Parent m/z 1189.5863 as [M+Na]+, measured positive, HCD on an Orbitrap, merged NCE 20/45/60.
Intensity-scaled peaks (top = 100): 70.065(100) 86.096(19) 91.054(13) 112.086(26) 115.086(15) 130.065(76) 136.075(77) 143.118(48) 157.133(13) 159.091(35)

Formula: C56H78N16O12. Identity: Alarelin. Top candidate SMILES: CCNC(=O)C1CCCN1C(=O)C(CCCN=C(N)N)NC(=O)C(CC(C)C)NC(=O)C(C)NC(=O)C(Cc1ccc(O)cc1)NC(=O)C(CO)NC(=O)C(Cc1c[nH]c2ccccc12)NC(=O)C(Cc1cnc[nH]1)NC(=O)C1CCC(=O)N1.
